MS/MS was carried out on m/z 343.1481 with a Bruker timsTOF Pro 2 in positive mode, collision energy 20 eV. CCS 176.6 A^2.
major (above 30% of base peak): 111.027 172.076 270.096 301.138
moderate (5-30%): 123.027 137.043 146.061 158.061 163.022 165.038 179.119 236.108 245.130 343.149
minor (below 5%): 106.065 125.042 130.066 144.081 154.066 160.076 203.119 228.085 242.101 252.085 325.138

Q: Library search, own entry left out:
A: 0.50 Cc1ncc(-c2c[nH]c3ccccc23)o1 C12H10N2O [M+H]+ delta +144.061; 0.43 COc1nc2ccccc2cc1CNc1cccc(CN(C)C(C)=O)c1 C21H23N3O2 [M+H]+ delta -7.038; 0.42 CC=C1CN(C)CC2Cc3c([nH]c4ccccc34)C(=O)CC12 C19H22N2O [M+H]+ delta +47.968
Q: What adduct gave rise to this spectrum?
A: [M+H]+
Q: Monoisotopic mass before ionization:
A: 342.1402
Q: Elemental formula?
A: C19H22N2O2S
Q: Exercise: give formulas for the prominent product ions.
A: 301.138 C17H21N2OS+; 270.096 C16H16NOS+; 172.076 C11H10NO+; 165.038 C9H9OS+; 163.022 C9H7OS+; 146.061 C9H8NO+; 123.027 C7H7S+; 111.027 C6H7S+
Q: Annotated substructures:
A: amide, benzene ring, thiophene
Q: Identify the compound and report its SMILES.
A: Cc1ccc(C2CC2C(=O)Nc2cccc(CN(C)C(C)=O)c2)s1
